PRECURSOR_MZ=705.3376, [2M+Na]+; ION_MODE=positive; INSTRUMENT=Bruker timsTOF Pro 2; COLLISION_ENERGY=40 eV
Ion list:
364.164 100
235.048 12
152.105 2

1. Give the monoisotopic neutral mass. 341.1739
2. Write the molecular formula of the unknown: C19H23N3O3
3. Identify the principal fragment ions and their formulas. 364.164 C19H23N3NaO3+, 235.048 C12H8N2NaO2+
4. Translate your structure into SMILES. CCOC1CCN(C(=O)Nc2cccc(Oc3ccccc3)n2)CC1
